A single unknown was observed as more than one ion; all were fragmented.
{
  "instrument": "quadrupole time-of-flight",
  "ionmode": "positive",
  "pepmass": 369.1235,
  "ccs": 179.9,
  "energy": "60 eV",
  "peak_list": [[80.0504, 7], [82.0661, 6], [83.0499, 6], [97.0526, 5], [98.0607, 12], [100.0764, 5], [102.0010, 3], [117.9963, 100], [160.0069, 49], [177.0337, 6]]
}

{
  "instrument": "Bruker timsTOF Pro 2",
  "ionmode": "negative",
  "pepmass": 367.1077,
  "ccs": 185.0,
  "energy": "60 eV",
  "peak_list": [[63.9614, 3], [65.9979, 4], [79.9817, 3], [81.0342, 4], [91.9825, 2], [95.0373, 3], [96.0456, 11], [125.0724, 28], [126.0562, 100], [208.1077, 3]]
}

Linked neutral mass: 368.1162 from 369.1235 as [M+H]+, 368.1150 from 367.1077 as [M-H]-
1. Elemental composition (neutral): C15H20N4O5S
2. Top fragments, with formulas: from the [M-H]- precursor, 125.0724 C6H9N2O-, 96.0456 C5H6NO-, 81.0342 C5H5O-, 79.9817 H2NO2S-, 65.9979 C3NO-
3. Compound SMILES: Cc1noc(C)c1S(=O)(=O)NCC1CCC(c2nc(C3CC3)no2)O1
